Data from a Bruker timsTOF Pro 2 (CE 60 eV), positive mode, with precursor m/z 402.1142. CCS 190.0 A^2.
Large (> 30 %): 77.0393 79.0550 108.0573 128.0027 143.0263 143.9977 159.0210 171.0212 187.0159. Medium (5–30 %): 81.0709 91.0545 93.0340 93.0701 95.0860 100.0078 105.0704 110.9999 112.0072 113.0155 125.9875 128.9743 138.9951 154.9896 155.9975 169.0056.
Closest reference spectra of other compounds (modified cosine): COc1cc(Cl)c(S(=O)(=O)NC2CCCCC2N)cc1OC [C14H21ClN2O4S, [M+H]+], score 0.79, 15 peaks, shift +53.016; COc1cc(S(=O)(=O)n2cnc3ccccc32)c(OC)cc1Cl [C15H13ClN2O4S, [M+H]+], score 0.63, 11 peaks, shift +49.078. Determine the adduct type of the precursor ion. [M+H]+. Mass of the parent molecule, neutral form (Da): 401.1064. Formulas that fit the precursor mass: C18H24ClNO5S (+1.4 ppm), C21H21Cl2N3O (+1.9 ppm), C15H23F3NO4PS (+7.9 ppm); 168 CHNOPSFCl formulas within 10 ppm. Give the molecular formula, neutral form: C18H24ClNO5S. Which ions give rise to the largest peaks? 171.0212 C8H8ClO2+; 159.0210 C7H8ClO2+; 77.0393 C6H5+. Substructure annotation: methoxy, sulfonamide, benzene ring, aryl chloride. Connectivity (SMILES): COc1cc(Cl)c(S(=O)(=O)N2CC3(CCOCC3)C2C2CC2)cc1OC.
